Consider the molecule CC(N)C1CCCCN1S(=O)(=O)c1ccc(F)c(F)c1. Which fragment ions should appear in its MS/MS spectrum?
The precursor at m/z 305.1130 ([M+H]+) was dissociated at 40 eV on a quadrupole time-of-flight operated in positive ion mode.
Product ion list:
STRONG [30-100%]: [110.097 [C7H12N+], 113.020 [C6H3F2+], 141.026, 176.982 [C6H3F2O2S+]]
MEDIUM [5-30%]: [82.065 [C5H8N+], 95.086 [C7H11+], 96.081 [C6H10N+], 111.105 [C7H13N+]]
CCS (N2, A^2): 166.6
